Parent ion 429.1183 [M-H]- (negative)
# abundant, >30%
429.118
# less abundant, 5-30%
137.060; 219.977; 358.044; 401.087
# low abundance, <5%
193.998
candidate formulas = C11H24ClFN10OS2 (+1.7 ppm), C19H22F3N2O4P (-3.1 ppm), C20H22ClF3N2O3 (-3.6 ppm); 126 CHNOPSFCl formulas within 5 ppm
formula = C20H22ClF3N2O3
fragments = 401.087 C18H17ClF3N2O3-, 219.977 C8H2ClF3NO-, 137.060 C8H9O2-
groups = amide; tertiary amine; benzene ring; trifluoromethyl; aryl chloride
smiles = CCOc1cccc(OCCN(C)C)c1C(=O)Nc1ccc(Cl)c(C(F)(F)F)c1
instrument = Orbitrap ID-X
collision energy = NCE 20
